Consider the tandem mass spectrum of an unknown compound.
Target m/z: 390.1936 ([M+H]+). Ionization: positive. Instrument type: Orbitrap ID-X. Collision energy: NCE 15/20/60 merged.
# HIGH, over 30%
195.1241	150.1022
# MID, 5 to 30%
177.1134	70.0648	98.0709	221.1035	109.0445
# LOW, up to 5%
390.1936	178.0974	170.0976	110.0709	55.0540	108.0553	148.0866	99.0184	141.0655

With [M+H]+ as the ion type, we get M = 390.1936 - 1.0073 = 389.1863.
Q: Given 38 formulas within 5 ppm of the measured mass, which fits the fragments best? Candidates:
C19H24FN5O3 0.0 ppm, 100%
C14H25ClFN9O +2.2 ppm, 99%
C13H25FN9O2P +2.7 ppm, 100%
C16H25F2N5O4 -2.9 ppm, 100%
Coverage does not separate C19H24FN5O3 from C16H25F2N5O4; the formula is C19H24FN5O3 (0.0 ppm, RDBE 10).
Fragment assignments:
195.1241 C9H15N4O+, loss of C10H10FNO2
177.1134 C9H13N4+, loss of C10H12FNO3
150.1022 C8H12N3+, loss of C11H13FN2O3
98.0709 C4H8N3+, loss of C15H17FN2O3
70.0648 C4H8N+, loss of C15H17FN4O3
Bond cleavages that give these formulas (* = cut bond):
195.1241 *NC1CCCN(c2ccn(C)n2)C1=O
98.0709 *N(*)c1ccn(C)n1
Structure: N(C(=O)NC(CO)Cc1ccc(F)cc1)C1CCCN(c2ccn(C)n2)C1=O (C19H24FN5O3).
The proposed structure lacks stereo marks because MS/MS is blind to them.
